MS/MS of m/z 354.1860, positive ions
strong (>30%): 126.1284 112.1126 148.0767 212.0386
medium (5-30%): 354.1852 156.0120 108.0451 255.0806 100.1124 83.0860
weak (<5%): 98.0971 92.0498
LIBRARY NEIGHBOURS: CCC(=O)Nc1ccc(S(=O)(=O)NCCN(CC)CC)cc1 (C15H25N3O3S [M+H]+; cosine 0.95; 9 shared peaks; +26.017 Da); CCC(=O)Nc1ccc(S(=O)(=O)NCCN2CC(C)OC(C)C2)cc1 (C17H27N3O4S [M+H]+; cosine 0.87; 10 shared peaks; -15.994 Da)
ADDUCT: [M+H]+
NEUTRAL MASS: 353.1773
CANDIDATE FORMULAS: C17H27F4NS (-3.7 ppm), C17H27N3O3S (+4.0 ppm), C19H25F2NO3 (-4.3 ppm), C14H31N3O3S2 (-5.6 ppm); 39 CHNOPSFCl formulas within 10 ppm
FORMULA: C17H27N3O3S
FRAGMENTS: 148.0767 C9H10NO+; 126.1284 C8H16N+; 112.1126 C7H14N+
SMILES: CCC(=O)Nc1ccc(S(=O)(=O)NCCN2CCCC(C)C2)cc1
INSTRUMENT: Bruker timsTOF Pro 2
COLLISION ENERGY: 40 eV
